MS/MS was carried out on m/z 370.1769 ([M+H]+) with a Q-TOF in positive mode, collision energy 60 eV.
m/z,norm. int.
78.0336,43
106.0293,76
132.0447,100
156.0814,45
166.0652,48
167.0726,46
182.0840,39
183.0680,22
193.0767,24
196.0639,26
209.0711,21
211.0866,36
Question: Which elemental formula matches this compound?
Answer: C20H23N3O4
Question: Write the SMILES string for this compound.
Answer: O=C(Nc1cccc(CN2CCC(CO)CC2)c1)c1ccc(C(=O)O)nc1
